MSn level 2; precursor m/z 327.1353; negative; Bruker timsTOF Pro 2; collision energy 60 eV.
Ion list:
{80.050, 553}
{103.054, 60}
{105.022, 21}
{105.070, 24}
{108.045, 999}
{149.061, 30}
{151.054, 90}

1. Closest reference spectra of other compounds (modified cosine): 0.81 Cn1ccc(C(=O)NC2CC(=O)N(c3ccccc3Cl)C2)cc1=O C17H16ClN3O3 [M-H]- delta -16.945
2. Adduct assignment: [M-H]-
3. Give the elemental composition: C18H20N2O4
4. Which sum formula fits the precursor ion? C18H19N2O4-
5. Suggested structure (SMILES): CC(NC(=O)c1ccn(C)c(=O)c1)C(Cc1ccccc1)C(=O)O
6. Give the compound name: 2-benzyl-3-[(1-methyl-2-oxo-1,2-dihydropyridin-4-yl)formamido]butanoic acid
